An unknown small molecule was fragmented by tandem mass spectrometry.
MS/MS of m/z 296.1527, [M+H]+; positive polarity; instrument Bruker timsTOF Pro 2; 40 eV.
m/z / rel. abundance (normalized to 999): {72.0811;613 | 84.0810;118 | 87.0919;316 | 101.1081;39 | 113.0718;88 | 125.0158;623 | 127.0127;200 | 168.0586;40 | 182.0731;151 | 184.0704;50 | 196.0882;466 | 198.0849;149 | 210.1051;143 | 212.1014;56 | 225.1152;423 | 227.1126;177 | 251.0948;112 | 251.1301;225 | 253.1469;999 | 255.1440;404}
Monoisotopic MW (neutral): 295.1451. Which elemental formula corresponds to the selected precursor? C15H23ClN3O+. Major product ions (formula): 253.1469 C14H22ClN2+, 225.1152 C12H18ClN2+, 196.0882 C11H15ClN+, 125.0158 C7H6Cl+, 72.0811 C4H10N+. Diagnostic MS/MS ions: 125.0158 = chlorobenzyl. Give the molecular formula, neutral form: C15H22ClN3O. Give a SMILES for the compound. NC(=O)N1CCCN(CCCc2ccc(Cl)cc2)CC1. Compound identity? 4-[3-(4-chlorophenyl)propyl]-1,4-diazepane-1-carboxamide.
